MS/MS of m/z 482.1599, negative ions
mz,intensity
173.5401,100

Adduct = [M+Cl]-
Neutral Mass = 447.1907
Formula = C24H25N5O4
Precursor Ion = C24H25ClN5O4-
Rdbe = 15
Instrument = Orbitrap ID-X
Collision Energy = stepped or merged NCE 15/20/60
